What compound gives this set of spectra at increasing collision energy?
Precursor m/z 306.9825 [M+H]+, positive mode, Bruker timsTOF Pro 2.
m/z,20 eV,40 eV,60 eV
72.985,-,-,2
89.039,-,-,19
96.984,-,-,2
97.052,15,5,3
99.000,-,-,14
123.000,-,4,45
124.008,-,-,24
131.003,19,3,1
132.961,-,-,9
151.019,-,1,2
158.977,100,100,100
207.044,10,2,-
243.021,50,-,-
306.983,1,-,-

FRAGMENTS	158.977 C7H5Cl2+; 131.003 C2H3N4OS+; 124.008 C7H5Cl+; 123.000 C7H4Cl+; 89.039 C7H5+
FORMULA	C9H8Cl2N4O2S
SMILES	O=S(=O)(Cc1ccc(Cl)cc1Cl)Nc1nnc[nH]1
